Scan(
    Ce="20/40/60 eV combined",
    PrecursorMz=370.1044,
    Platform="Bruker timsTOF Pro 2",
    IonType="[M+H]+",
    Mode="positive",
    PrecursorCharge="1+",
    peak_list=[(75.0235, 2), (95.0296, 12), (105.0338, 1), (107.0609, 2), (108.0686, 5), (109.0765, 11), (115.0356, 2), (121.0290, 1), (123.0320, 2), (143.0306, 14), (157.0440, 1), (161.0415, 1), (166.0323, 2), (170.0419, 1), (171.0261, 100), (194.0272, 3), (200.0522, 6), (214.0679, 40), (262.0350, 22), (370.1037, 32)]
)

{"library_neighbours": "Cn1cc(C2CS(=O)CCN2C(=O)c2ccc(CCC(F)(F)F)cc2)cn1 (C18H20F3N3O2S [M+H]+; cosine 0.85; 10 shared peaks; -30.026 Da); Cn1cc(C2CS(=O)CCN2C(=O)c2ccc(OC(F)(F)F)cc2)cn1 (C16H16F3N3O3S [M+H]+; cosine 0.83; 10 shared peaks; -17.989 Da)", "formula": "C16H17F2N3O3S", "fragments": "262.0350 C10H10F2NO3S+, 214.0679 C10H10F2NO2+, 143.0306 C7H5F2O+, 109.0765 C6H9N2+, 95.0296 C6H4F+", "rdbe": "9", "smiles": "Cn1cc(C2CS(=O)CCN2C(=O)c2cccc(OC(F)F)c2)cn1", "name": "4-[3-(difluoromethoxy)benzoyl]-3-(1-methyl-1H-pyrazol-4-yl)-1lambda4-thiomorpholin-1-one"}
